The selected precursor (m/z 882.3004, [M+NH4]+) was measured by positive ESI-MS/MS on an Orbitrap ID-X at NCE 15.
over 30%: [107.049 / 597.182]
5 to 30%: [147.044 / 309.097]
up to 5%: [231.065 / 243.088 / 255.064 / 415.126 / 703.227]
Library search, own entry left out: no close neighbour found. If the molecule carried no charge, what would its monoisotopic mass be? 864.2688. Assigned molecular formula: C40H48O21. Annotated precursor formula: C40H52NO21+. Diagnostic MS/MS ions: 147.044 = coumaroyl acylium, 107.049 = hydroxybenzyl. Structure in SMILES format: CC(C)CC1(C(=O)OCc2ccc(OC3OC(CO)C(O)C(O)C3O)cc2)CC(=O)OC(C(=O)O)CC(=O)OCC2OC(O1)C(OC(=O)C=Cc1ccc(O)cc1)C(O)C2O.
